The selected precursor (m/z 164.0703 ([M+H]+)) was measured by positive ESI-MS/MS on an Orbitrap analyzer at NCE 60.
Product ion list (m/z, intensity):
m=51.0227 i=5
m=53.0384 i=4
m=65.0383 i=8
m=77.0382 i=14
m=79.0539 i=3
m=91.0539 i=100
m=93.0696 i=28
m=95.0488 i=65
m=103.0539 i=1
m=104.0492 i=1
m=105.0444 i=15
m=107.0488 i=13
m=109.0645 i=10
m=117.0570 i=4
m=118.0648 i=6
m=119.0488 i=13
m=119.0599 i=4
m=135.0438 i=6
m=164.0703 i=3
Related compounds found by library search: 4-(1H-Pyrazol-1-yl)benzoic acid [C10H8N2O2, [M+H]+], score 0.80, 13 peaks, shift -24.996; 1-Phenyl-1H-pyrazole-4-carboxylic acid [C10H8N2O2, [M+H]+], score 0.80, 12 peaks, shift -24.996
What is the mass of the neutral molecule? 163.0633
Elemental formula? C9H9NO2
Give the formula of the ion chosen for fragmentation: C9H10NO2+
How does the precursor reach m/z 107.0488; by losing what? C2H3NO
What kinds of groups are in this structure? carboxylic acid, secondary amine, benzene ring
Proposed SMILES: c12ccc(C(=O)O)cc1CNC2
Name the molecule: Isoindoline-5-carboxylic acid
